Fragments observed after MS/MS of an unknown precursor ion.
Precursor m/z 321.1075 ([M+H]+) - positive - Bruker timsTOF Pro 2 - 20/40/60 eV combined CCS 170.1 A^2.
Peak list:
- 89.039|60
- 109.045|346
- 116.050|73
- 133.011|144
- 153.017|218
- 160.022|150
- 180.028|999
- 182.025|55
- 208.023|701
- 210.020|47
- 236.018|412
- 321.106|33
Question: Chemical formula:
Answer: C16H17FN2O2S
Question: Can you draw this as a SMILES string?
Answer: O=C(Cn1c(-c2ccccc2F)csc1=O)NCC1CCC1
